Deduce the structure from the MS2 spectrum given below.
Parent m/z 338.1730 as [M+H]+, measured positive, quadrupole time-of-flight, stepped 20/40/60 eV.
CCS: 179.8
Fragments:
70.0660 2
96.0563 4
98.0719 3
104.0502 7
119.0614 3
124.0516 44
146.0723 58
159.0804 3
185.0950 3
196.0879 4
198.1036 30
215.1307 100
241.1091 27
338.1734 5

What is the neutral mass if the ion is [M+H]+? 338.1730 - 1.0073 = 337.1657 Da.
Accurate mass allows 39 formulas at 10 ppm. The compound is C17H19N7O (+1.8 ppm, 12 rings plus double bonds).
Explaining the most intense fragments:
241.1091 C13H13N4O+, loss of C4H7N3
215.1307 C12H15N4+, loss of C5H5N3O
198.1036 C12H12N3+, loss of C5H8N4O
146.0723 C8H8N3+, loss of C9H12N4O
124.0516 C5H6N3O+, loss of C12H14N4
Substructure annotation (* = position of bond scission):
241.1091 *C(=O)N1CCCC1c1nc(-c2ccccc2)n[nH]1
215.1307 *N1CCCC1c1nc(-c2ccccc2)n[nH]1
198.1036 *CCCC(*)c1nc(-c2ccccc2)n[nH]1
146.0723 *c1nc(-c2ccccc2)n[nH]1
The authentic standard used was N-(1-methyl-1H-pyrazol-3-yl)-2-(3-phenyl-1H-1,2,4-triazol-5-yl)pyrrolidine-1-carboxamide, C17H19N7O, SMILES C1(c2nc(-c3ccccc3)n[nH]2)CCCN1C(=O)Nc1ccn(C)n1.
